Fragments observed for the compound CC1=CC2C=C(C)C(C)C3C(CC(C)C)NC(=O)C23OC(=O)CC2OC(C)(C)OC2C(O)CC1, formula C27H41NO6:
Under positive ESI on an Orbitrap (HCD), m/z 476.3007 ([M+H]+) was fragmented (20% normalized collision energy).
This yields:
#mz	Int.	assignment
476.300	16	C27H42NO6+
458.290	10	C27H40NO5+
418.259	100	C24H36NO5+
400.248	44	C24H34NO4+
382.238	18	C24H32NO3+
374.269	4	C23H36NO3+
364.227	4	C24H30NO2+
356.258	10	C23H34NO2+
338.248	4	C23H32NO+
330.242	5	C21H32NO2+
316.227	8	C20H30NO2+
300.233	2
288.232	5
232.169	5
218.154	3
206.154	2
177.112	3
133.085	4
89.059	3
86.096	3	C5H12N+
